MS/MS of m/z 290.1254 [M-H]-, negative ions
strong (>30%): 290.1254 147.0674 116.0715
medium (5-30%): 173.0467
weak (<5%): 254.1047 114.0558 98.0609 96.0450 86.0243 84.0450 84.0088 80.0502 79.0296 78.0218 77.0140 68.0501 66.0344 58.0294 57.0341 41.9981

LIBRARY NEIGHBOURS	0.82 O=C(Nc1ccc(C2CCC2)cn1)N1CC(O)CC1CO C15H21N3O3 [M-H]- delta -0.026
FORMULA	C13H17N5O3
FRAGMENTS	173.0467 C8H5N4O-; 147.0674 C7H7N4-; 116.0715 C5H10NO2-; 114.0558 C5H8NO2-; 98.0609 C5H8NO-
DIAGNOSTIC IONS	41.9981 = cyanate
GROUPS	alcohol, urea, pyridine, pyrrolidine
SMILES	N(C(=O)N1CC(O)CC1CO)c1ccc2nc(C)nn2c1
INSTRUMENT	Orbitrap ID-X
COLLISION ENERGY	NCE 20/30/60 merged
